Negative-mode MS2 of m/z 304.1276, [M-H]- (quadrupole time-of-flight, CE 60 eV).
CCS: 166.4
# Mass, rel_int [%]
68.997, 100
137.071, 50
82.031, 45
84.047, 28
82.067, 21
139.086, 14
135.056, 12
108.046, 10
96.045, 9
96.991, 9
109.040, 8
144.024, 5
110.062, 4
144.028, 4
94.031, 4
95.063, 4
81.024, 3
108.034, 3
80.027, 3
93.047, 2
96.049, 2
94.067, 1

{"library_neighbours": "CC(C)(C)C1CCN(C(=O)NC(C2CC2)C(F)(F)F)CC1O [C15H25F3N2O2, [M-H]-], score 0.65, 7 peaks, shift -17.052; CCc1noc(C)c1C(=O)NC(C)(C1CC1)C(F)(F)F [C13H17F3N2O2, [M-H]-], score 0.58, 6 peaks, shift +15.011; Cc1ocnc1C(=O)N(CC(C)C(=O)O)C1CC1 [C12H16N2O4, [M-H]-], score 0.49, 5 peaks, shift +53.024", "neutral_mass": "305.1351", "formula": "C13H18F3N3O2", "smiles": "O=C(NC(C1CC1)C(F)(F)F)N1CCN2C(=O)CCC2C1"}
